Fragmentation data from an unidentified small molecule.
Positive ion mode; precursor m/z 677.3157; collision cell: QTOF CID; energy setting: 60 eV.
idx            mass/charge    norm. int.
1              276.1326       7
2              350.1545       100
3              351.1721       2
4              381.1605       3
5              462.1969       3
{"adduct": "[2M+Na]+", "precursor_ion": "C40H44F2N2NaO4+", "formula": "C20H22FNO2", "rdbe": "10", "groups": "amide, alcohol, benzene ring, piperidine, aryl fluoride", "smiles": "c1cccc(CO)c1C1CCN(C(=O)Cc2ccccc2F)CC1", "name": "2-(2-fluorophenyl)-1-{4-[2-(hydroxymethyl)phenyl]piperidin-1-yl}ethan-1-one"}
